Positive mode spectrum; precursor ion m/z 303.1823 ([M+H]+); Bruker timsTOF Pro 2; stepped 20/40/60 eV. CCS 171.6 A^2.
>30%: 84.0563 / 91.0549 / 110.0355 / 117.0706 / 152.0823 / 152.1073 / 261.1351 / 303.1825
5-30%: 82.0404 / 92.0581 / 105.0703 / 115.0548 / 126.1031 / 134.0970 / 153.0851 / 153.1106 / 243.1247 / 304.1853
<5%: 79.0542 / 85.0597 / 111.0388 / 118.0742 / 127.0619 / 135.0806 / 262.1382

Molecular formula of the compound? C16H22N4O2
Proposed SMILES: CC(C)n1nccc1NC(=O)NC(CO)Cc1ccccc1
